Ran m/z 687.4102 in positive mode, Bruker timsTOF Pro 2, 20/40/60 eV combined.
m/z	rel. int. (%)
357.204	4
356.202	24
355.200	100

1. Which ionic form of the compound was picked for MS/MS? [2M+Na]+
2. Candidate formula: C19H28N2O3
3. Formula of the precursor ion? C38H56N4NaO6+
